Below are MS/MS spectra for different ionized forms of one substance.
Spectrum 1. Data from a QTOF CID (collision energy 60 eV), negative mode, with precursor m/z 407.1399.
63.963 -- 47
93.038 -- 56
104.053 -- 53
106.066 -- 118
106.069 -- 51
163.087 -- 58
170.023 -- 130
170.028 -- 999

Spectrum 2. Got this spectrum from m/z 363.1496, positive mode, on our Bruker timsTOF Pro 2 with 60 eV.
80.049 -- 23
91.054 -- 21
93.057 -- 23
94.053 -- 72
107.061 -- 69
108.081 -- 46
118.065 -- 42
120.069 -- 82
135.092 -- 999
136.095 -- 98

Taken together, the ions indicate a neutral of 362.1417 from 407.1399 as [M+HCOO]-; 362.1423 from 363.1496 as [M+H]+.
1. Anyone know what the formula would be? C17H22N4O3S
2. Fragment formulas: from the [M+HCOO]- precursor, 170.028 C7H8NO2S-; 106.066 C7H8N-; 63.963 O2S-
3. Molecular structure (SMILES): O=S(=O)(c1ccc(C(=O)NC)cc1)N(C)Cc1cn2c(n1)CCCC2
